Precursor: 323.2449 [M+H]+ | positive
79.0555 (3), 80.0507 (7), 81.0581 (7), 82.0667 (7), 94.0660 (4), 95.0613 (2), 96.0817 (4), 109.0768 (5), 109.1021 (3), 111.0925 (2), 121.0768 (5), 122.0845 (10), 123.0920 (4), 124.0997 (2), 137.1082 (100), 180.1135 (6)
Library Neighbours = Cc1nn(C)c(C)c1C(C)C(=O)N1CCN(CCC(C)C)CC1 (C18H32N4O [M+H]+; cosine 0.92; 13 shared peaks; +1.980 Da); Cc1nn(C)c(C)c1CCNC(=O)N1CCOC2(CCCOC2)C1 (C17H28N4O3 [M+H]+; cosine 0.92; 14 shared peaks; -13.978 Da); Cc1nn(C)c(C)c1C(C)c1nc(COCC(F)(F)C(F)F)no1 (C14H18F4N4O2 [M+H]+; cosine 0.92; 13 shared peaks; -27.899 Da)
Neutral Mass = 322.2369
Candidate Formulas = C10H30N10S (+0.2 ppm), C17H30N4O2 (+2.3 ppm), C16H34O6 (+6.5 ppm), C14H34N4O2S (-8.1 ppm), C12H28F2N8 (-8.9 ppm); 11 CHNOPSFCl formulas within 10 ppm
Formula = C17H30N4O2
Smiles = Cc1nn(C)c(C)c1CCNC(=O)NC1CC(C)(C)OC1(C)C
Instrument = Bruker timsTOF Pro 2
Collision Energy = 60 eV
Ccs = 181.0
